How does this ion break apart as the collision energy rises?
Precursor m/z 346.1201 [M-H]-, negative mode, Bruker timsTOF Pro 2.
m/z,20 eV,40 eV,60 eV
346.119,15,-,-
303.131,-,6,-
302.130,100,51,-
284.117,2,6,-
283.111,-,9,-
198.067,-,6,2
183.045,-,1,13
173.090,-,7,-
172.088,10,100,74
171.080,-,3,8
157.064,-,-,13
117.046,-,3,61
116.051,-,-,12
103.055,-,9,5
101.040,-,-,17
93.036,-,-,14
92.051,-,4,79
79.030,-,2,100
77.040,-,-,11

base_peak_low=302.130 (C19H16N3O-); base_peak_high=79.030 (C4H3N2-)
Fragmentation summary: 302.130 C19H16N3O-; 172.088 C10H10N3-; 116.051 C8H6N-; 101.040 C8H5-; 93.036 C6H5O-; 79.030 C4H3N2-; 77.040 C6H5-. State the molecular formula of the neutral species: C20H17N3O3. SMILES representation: Cc1cnn(-c2ccccc2)c1NC(=O)C1Cc2ccccc2C(=O)O1.
